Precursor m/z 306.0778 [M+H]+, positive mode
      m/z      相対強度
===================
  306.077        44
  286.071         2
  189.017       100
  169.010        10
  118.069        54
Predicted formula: C13H14F3NO2S. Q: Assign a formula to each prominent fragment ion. 118.069 C5H12NS+. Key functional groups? amide; phenol; thioether; benzene ring; trifluoromethyl. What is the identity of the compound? 2-(1,4-thiazepane-4-carbonyl)-6-(trifluoromethyl)phenol. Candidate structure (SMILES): O=C(c1cccc(C(F)(F)F)c1O)N1CCCSCC1. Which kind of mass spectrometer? Bruker timsTOF Pro 2. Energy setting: 20 eV. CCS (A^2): 161.3.
